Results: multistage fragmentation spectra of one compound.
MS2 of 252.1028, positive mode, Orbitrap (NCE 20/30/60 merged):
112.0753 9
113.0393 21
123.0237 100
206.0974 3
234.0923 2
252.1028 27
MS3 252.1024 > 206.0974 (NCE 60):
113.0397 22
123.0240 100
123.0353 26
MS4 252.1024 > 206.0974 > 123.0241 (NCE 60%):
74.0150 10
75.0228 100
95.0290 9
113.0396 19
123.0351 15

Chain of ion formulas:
C13H15FNO3+ -(CH2O2)-> C12H13FNO+ -(C5H9N)-> C7H4FO+
1. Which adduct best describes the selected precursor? [M+H]+
2. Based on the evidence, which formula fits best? C13H14FNO3
3. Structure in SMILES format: c1(F)ccc(C(=O)N2CCC(C(=O)O)CC2)cc1
4. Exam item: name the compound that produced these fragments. 1-(4-fluorobenzoyl)piperidine-4-carboxylic acid
